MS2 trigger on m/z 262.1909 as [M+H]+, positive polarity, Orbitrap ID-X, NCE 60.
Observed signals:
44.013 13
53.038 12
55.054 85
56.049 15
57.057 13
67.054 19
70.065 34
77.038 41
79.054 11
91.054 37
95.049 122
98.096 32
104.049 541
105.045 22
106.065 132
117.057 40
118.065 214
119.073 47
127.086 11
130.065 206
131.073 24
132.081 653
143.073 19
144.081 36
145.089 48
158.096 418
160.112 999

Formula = C15H23N3O
Smiles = CCNC(=O)N(C)C1CCCN(c2ccccc2)C1
